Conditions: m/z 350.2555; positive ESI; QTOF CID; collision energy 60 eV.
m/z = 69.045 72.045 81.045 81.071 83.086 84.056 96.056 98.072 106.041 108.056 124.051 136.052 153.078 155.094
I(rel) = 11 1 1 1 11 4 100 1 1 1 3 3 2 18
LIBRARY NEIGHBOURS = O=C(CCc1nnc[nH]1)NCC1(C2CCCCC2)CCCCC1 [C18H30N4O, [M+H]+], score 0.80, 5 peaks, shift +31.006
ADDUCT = [M+H]+
NEUTRAL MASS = 349.2478
CANDIDATE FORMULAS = C18H31N5O2 (+1.3 ppm), C15H32FN5O3 (-2.0 ppm), C13H32ClN9 (+3.7 ppm), C16H30F3N5 (+8.3 ppm), C18H36FNO2S (+9.0 ppm); 11 CHNOPSFCl formulas within 10 ppm
FORMULA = C18H31N5O2
FRAGMENTS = 155.094 C6H11N4O+; 96.056 C4H6N3+; 84.056 C3H6N3+; 83.086 C6H11+; 69.045 C3H5N2+
GROUPS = amide; secondary amine; pyrazole
SMILES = CNC(=O)Cn1cc(NC(=O)CNC2CCCCC2C(C)(C)C)cn1
